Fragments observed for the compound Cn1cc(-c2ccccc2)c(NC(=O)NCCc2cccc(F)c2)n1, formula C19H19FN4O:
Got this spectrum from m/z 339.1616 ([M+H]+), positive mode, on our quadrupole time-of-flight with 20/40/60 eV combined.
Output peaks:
77.039;16.1% C6H5+
103.055;55.3% C8H7+
117.058;8.0%
123.061;100.0% C8H8F+
130.066;12.1% C9H8N+
132.079;5.2%
140.087;37.9% C8H11FN+
142.053;5.6% C9H6N2+
155.061;5.3% C10H7N2+
157.075;8.8% C10H9N2+
167.048;4.4%
174.103;13.9% C10H12N3+
182.071;9.6% C11H8N3+
200.082;67.4% C11H10N3O+
339.161;80.6% C19H20FN4O+
